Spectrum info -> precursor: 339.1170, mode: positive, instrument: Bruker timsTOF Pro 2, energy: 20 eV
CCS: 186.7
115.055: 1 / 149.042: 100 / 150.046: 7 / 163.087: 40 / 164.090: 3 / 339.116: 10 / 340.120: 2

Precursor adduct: [M+H]+. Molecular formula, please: C19H18N2O2S. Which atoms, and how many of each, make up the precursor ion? C19H19N2O2S+. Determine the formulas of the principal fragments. 163.087 C9H11N2O+, 149.042 C9H9S+. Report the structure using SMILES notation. O=C1NCCc2ccc(NC(=O)C3SCCc4ccccc43)cc21. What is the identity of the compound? N-(1-oxo-1,2,3,4-tetrahydroisoquinolin-7-yl)-3,4-dihydro-1H-2-benzothiopyran-1-carboxamide.
